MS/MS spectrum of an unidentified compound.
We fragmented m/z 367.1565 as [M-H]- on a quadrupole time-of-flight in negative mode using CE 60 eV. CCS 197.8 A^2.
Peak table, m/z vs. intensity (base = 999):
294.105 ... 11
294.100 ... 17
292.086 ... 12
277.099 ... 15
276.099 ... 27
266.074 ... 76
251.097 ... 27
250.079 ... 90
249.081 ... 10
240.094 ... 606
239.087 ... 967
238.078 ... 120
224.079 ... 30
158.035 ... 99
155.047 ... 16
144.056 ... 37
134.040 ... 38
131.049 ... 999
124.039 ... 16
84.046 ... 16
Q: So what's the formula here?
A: C20H21FN4O2
Q: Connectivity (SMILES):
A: CNC(=O)CCCC(=O)Nc1ccc2[nH]c(Cc3ccc(F)cc3)nc2c1
